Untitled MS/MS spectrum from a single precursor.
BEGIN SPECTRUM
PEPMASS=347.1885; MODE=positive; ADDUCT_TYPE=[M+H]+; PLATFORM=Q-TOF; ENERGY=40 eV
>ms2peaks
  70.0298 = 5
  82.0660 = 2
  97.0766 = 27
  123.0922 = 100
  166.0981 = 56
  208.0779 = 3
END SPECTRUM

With [M+H]+ as the ion type, we get M = 347.1885 - 1.0073 = 346.1812.
Formula: C18H23FN4O2, +2.1 ppm, RDBE 9 (one of 46 candidates at 10 ppm).
Key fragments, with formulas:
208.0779 C11H11FNO2+, loss of C7H13N3
123.0922 C7H11N2+, loss of C11H13FN2O2
97.0766 C5H9N2+, loss of C13H15FN2O2
70.0298 C3H4NO+, loss of C15H20FN3O
Hit: N-[1-(1,3-dimethyl-1H-pyrazol-4-yl)ethyl]-2-(3-fluorophenyl)morpholine-4-carboxamide, C18H23FN4O2, Cc1nn(C)cc1C(C)NC(=O)N1CCOC(c2cccc(F)c2)C1
